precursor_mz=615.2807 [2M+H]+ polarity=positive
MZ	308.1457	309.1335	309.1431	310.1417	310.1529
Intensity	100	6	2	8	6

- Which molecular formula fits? C15H21N3O2S
- Instrument: Bruker timsTOF Pro 2
- Energy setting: 20 eV
- Collision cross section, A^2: 245.5
